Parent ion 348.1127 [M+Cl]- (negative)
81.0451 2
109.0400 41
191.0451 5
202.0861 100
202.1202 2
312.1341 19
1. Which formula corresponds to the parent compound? C17H19N3O3
2. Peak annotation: 312.1341 C17H18N3O3-
3. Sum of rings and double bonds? 10
4. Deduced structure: Cc1ccc(NC(=O)CCC(=O)NN=Cc2ccco2)c(C)c1
5. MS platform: Orbitrap ID-X
6. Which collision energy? NCE 20%
